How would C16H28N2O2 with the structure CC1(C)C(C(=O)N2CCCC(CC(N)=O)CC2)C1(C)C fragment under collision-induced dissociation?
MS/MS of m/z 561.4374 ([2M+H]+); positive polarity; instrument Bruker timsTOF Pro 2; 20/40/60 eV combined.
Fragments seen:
<peaks>
281.224   100 <C16H29N2O2+>
157.135   41 <C8H17N2O+>
125.097   25 <C8H13O+>
140.109   4
</peaks>
Collision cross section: 229.4
